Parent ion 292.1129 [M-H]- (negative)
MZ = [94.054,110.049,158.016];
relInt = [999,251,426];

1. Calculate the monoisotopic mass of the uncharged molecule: 293.1198
2. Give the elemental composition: C14H19N3O2S
3. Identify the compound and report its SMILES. CCc1cccc(N(C)S(=O)(=O)c2c(C)n[nH]c2C)c1
4. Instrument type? Bruker timsTOF Pro 2
5. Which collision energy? 40 eV
6. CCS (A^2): 164.6
